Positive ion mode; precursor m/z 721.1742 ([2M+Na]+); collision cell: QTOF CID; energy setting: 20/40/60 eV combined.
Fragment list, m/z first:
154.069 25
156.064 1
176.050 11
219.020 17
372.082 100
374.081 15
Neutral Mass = 349.0919
Precursor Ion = C32H38N6NaO4S4+
Fragments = 176.050 C8H11NNaS+, 154.069 C8H12NS+
Formula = C16H19N3O2S2
Rdbe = 9
Groups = nitrile; sulfonamide; benzene ring; thiazole
Smiles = Cc1nc(C(C)(C)NS(=O)(=O)Cc2cccc(C#N)c2)sc1C
